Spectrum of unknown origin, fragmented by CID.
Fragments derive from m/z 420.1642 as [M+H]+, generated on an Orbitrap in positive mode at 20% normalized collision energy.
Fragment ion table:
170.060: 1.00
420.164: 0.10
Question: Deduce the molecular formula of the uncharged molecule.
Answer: C20H20F3N5O2
Question: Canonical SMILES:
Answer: c1cccn1-c1ccc(C(=O)N2CCC(n3nc(C(F)(F)F)n(C)c3=O)CC2)cc1
